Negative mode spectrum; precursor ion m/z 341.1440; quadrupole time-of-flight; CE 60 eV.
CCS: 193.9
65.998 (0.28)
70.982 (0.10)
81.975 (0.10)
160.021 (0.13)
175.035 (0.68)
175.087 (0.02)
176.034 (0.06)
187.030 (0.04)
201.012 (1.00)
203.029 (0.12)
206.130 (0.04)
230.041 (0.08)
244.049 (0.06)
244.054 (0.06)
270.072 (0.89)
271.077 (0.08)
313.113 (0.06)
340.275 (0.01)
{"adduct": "[M-H]-", "neutral_mass": "342.1514", "formula": "C18H22N4OS", "fragments": "270.072 C14H12N3OS-, 230.041 C11H8N3OS-, 203.029 C10H7N2OS-, 201.012 C10H5N2OS-, 175.035 C9H7N2S-, 160.021 C9H6NS-, 81.975 C3NS-, 65.998 C3NO-", "neutral_losses": "C4H9N (pyrrolidine) to 270.072", "smiles": "O=C(Nc1cc(-c2ccccc2)ns1)N1CCC(N2CCCC2)C1"}
